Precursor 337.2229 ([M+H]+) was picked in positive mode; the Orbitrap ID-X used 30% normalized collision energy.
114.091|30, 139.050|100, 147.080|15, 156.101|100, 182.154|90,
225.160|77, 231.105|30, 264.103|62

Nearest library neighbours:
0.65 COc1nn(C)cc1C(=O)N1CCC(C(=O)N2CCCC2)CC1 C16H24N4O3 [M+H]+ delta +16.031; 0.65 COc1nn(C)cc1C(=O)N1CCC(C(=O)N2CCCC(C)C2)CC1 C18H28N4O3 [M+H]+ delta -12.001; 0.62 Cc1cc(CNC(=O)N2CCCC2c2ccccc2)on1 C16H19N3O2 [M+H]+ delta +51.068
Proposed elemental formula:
C17H28N4O3
Fragment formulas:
225.160 C12H21N2O2+, 182.154 C11H20NO+, 139.050 C6H7N2O2+
